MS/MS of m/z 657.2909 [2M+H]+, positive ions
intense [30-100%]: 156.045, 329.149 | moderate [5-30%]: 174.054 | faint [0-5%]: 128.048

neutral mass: 328.1423
formula: C18H20N2O4
fragments: 329.149 C18H21N2O4+; 156.045 C10H6NO+; 128.048 C9H6N+
rdbe: 10
smiles: O=C(O)CCN(CC1CCCO1)C(=O)c1cncc2ccccc12
instrument: Bruker timsTOF Pro 2
collision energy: stepped 20/40/60 eV
ccs: 251.2
